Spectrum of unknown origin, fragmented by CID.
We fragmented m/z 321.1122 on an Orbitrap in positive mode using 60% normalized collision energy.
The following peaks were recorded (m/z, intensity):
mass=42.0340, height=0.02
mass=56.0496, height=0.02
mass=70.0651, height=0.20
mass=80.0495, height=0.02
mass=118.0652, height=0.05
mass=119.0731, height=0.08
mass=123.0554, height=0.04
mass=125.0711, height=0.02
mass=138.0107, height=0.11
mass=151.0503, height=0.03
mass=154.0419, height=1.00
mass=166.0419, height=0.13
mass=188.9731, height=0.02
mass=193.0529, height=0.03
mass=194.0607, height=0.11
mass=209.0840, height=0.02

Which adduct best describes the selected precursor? [M+H]+
What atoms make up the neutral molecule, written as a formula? C15H17ClN4O2
Give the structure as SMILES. c1(=O)[nH]c(CN2CCN(c3ccc(Cl)cc3)CC2)cc(=O)[nH]1
Record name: 6-{[4-(4-chlorophenyl)-1-piperazinyl]methyl}-2,4(1H,3H)-pyrimidinedione
